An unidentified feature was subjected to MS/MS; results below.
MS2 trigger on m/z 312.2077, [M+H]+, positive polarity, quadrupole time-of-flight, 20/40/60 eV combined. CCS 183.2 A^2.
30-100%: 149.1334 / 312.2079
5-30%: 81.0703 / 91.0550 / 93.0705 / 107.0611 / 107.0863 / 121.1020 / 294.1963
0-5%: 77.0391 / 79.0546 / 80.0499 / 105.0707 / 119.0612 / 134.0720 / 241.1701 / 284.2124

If [M+H]+ is correct, the neutral compound is 312.2077 - 1.0073 = 311.2004 Da.
Accurate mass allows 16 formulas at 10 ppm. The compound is C19H25N3O (+2.1 ppm, 9 rings plus double bonds).
Observed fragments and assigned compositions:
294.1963 C19H24N3+, loss of water (H2O)
149.1334 C11H17+, loss of C8H9N3O
121.1020 C9H13+, loss of C10H13N3O
107.0863 C8H11+, loss of C11H15N3O
107.0611 C6H7N2+, loss of C13H19NO
93.0705 C7H9+, loss of C12H17N3O
Solution: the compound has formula C19H25N3O and SMILES CC12CC3CC(C1)CC(C(=O)N1CCc4ncncc4C1)(C3)C2.
Stereochemistry: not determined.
